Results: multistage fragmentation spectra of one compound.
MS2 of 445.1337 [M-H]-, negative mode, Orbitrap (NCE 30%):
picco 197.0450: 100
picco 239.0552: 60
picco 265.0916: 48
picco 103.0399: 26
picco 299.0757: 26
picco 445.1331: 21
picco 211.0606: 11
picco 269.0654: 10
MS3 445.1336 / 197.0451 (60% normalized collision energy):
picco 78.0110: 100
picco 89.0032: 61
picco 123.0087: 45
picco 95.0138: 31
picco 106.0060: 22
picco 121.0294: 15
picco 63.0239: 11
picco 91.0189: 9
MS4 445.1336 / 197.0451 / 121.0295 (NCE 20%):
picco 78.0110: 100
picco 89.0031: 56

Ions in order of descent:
C19H25O12-, minus C10H16O7 gives C9H9O5-, minus C2H4O3 gives C7H5O2-
MolecularFormula:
C19H26O12
Class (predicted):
Tannins / Hydrolyzable tannins
Identify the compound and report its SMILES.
c1(OC)cc(C(=O)OCC2OC(OC(C)(C)C(=O)O)C(O)C(O)C2O)cc(OC)c1O
